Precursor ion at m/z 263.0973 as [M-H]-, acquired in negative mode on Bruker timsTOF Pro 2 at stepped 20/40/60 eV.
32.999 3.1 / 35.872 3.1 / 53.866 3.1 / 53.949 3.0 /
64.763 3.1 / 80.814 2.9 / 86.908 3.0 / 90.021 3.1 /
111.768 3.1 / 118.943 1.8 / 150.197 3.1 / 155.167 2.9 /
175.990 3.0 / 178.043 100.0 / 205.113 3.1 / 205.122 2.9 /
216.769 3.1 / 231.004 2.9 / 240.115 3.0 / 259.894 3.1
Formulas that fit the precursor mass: C6H15F3N4O4 (+0.1 ppm), C12H16N4OS (+0.4 ppm), C10H18FN2O3P (+2.5 ppm), C7H11F3N8 (-4.9 ppm), C11H20O5S (+5.4 ppm); 19 CHNOPSFCl formulas within 10 ppm. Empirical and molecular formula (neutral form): C12H16N4OS. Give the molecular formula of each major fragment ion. 178.043 C8H8N3S-. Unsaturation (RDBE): 7. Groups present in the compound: urea, thiophene, pyrazole. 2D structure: CC(C)NC(=O)Nc1ccnn1Cc1cccs1.
